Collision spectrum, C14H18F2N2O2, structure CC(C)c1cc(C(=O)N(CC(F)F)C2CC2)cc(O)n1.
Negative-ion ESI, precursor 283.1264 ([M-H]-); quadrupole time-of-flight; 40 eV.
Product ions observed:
135.069 (20, C8H9NO-), 159.020 (22), 160.028 (13), 160.077 (36), 161.073 (100), 176.108 (13), 187.051 (48, C10H7N2O2-), 189.067 (20, C10H9N2O2-), 201.067 (15, C11H9N2O2-), 202.074 (51, C11H10N2O2-), 203.083 (27, C11H11N2O2-), 243.113 (19, C14H15N2O2-)
Collision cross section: 168.1
